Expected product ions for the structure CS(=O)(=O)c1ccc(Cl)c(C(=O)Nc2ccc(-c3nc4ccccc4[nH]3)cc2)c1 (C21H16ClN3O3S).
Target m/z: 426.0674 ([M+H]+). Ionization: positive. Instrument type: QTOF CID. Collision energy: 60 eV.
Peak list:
|| m/e || I ||
|| 347.0840 || 195 ||
|| 346.0745 || 91 ||
|| 318.0803 || 137 ||
|| 312.1139 || 93 ||
|| 283.1110 || 114 ||
|| 236.0830 || 134 ||
|| 211.0880 || 190 ||
|| 209.0955 || 147 ||
|| 194.0845 || 78 ||
|| 182.0848 || 75 ||
|| 138.9956 || 1000 ||
|| 111.0006 || 83 ||
